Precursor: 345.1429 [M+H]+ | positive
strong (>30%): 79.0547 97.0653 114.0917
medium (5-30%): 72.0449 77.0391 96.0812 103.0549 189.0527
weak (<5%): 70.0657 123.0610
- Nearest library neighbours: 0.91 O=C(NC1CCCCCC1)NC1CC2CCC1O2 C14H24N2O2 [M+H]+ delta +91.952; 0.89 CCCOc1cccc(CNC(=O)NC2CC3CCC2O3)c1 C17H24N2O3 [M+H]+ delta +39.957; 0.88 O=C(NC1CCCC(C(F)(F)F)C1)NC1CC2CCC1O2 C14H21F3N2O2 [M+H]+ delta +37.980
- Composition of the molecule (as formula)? C16H19F3N2O3
- Which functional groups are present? urea; benzene ring; trifluoromethyl
- Library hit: 3-{7-oxabicyclo[2.2.1]heptan-2-yl}-1-{2-[2-(trifluoromethoxy)phenyl]ethyl}urea
- Best-matching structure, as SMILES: C12CCC(CC1NC(=O)NCCc1ccccc1OC(F)(F)F)O2
- Which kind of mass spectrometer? Bruker timsTOF Pro 2
- CE: 40 eV
- Collision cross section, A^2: 171.6
